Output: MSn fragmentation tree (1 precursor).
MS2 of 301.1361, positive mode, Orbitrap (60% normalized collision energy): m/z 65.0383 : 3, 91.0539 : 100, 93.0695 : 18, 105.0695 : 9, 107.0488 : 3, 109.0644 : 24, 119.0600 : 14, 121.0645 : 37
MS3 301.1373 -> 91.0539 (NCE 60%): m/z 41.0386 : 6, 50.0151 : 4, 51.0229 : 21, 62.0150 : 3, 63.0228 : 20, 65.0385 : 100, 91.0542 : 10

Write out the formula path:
C17H21N2OS+ -(C10H14N2OS)-> C7H7+
Question: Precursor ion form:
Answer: [M+H]+
Question: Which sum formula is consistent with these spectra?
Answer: C17H20N2OS
Question: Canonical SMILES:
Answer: COc1ccccc1CNC(=S)NCCc1ccccc1
